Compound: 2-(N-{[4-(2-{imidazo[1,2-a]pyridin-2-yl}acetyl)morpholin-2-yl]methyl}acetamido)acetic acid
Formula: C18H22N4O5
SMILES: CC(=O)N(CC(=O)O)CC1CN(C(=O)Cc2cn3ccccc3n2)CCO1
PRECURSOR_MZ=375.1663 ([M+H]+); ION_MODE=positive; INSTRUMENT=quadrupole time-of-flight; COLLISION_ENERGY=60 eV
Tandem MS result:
moz = [131.0612, 159.0559, 105.0453, 78.0343, 100.0761];
y = [100, 30, 27, 9, 2];
assignment = ["C8H7N2+", "C9H7N2O+", "", "C5H4N+", "C5H10NO+"]
